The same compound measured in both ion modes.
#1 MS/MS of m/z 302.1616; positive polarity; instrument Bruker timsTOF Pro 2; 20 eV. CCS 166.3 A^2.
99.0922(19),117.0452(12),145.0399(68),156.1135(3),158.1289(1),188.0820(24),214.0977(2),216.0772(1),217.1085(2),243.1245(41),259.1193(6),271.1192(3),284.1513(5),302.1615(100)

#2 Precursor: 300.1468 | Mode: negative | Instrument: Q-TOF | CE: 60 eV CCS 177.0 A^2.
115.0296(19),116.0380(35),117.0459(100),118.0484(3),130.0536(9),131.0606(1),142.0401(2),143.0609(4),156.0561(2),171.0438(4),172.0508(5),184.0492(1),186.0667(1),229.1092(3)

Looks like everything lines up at 301.1543 from 302.1616 as [M+H]+; 301.1541 from 300.1468 as [M-H]- neutral.
formula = C15H19N5O2
fragments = from the [M+H]+ precursor, 243.1245 C13H15N4O+; 188.0820 C10H10N3O+; 145.0399 C8H5N2O+; 117.0452 C7H5N2+; 99.0922 C5H11N2+
smiles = c1cc2ccc(C(=O)N3CCN(CC(=O)NC)CC3)nc2[nH]1
